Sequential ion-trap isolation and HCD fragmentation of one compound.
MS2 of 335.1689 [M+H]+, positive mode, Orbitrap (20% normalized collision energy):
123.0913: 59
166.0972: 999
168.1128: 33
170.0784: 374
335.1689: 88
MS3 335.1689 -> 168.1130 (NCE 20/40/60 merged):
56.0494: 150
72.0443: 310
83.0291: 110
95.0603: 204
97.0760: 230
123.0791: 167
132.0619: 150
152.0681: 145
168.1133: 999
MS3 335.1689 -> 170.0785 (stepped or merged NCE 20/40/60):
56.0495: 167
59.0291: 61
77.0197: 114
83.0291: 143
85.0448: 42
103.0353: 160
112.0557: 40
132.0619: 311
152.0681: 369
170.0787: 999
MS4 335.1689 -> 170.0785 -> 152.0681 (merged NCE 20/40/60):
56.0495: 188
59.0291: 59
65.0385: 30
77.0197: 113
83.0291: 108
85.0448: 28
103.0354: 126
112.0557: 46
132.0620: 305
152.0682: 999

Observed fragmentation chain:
C14H22F3N4O2+ -(C6H8F3NO)-> C8H14N3O+
C14H22F3N4O2+ -(C8H11N3O)-> C6H11F3NO+ -(H2O)-> C6H9F3N+
1. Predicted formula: C14H21F3N4O2
2. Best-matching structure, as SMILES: Cc1cc(CC(C)NC(=O)N2CCC(O)(C(F)(F)F)CC2)n[nH]1
